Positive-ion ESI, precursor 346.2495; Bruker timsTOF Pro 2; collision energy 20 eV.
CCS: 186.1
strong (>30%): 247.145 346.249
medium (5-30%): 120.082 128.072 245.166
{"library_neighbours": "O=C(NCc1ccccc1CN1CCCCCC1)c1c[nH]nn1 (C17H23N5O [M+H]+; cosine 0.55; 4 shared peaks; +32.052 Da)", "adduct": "[M+H]+", "neutral_mass": "345.2416", "formula": "C20H31N3O2", "precursor_ion": "C20H32N3O2+", "fragments": "247.145 C14H19N2O2+; 245.166 C15H21N2O+; 128.072 C6H10NO2+; 120.082 C8H10N+", "smiles": "C1CN(C(CNC(=O)N2CCCC(O)C2)c2ccccc2)CCC1C", "name": "3-hydroxy-N-[2-(4-methylpiperidin-1-yl)-2-phenylethyl]piperidine-1-carboxamide"}
